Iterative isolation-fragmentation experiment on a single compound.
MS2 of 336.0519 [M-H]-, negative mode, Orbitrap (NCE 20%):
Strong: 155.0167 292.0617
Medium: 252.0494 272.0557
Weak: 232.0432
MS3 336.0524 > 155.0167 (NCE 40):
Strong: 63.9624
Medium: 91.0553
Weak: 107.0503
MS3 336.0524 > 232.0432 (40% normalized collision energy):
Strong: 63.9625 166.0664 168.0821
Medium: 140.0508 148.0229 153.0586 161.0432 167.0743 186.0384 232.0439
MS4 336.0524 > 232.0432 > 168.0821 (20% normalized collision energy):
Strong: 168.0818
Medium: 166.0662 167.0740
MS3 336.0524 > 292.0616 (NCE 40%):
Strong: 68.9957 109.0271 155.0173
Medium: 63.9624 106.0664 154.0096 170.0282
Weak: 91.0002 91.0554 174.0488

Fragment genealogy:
C13H13F3NO4S- -(C6H6F3NO2)-> C7H7O2S-
C13H13F3NO4S- -(CO2)-> C12H13F3NO2S-
{"formula": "C13H14F3NO4S", "smiles": "Cc1cccc(S(=O)(=O)N2CCC(C(=O)O)(C(F)(F)F)C2)c1"}
